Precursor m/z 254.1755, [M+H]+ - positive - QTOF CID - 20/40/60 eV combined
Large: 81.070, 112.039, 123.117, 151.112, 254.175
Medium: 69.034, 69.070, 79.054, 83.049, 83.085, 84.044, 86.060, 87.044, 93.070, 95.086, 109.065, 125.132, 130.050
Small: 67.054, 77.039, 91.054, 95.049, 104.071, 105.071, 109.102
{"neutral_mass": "253.1678", "precursor_ion": "C14H24NO3+", "fragments": "151.112 C10H15O+; 123.117 C9H15+; 112.039 C5H6NO2+; 86.060 C4H8NO+; 81.070 C6H9+", "diagnostic_ions": "69.070 = prenyl cation", "formula": "C14H23NO3", "rdbe": "4", "groups": "carboxylic acid, amide", "smiles": "CC(C)=CC1C(C(=O)NCCCC(=O)O)C1(C)C"}
